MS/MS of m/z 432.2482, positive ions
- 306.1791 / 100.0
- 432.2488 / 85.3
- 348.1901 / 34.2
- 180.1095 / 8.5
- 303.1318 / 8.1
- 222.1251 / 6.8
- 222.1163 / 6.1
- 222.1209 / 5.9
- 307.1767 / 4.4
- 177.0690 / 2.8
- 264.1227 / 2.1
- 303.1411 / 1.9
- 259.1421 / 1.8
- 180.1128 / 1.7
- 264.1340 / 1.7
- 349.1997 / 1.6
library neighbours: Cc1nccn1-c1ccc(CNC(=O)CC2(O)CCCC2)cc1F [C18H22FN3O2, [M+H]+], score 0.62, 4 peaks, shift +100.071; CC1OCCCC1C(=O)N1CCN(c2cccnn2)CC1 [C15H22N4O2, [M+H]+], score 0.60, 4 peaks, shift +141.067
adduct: [M+Na]+
neutral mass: 409.2577
candidate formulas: C22H31N7O (-0.1 ppm), C21H35N3O5 (+3.2 ppm), C21H35F4NO2 (-3.5 ppm); 41 CHNOPSFCl formulas within 10 ppm
formula: C21H35N3O5
fragments: 348.1901 C16H27N3NaO4+, 306.1791 C14H25N3NaO3+, 303.1318 C14H20N2NaO4+, 222.1209 C9H17N3NaO2+, 180.1095 C7H15N3NaO+
smiles: CN(C)C(=O)C1CN(C(=O)CC2(O)CCCC2)CCN1C(=O)CC1(O)CCCC1
instrument: Bruker timsTOF Pro 2
collision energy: 40 eV
ccs: 204.9
